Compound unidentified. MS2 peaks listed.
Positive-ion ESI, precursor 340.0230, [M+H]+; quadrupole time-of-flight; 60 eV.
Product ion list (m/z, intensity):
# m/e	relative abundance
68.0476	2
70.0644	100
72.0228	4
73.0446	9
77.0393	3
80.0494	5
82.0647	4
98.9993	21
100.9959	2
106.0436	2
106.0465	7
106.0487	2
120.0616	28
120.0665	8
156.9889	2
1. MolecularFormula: C12H12ClF2NO4S
2. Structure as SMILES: O=C(O)c1cc(Cl)cc(S(=O)(=O)N(CC(F)F)C2CC2)c1
